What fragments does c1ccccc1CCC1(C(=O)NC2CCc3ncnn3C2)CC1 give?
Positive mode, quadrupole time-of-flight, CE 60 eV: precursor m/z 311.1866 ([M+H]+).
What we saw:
Big peaks (above 30% of base peak)	91.0547	115.0551	122.0721	129.0711
Mid-size peaks (5-30%)	78.0338	95.0609	96.0563	103.0549	105.0707	110.0716	117.0706	120.0576	127.0549	128.0631	130.0768	153.0712
CCS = 172.8
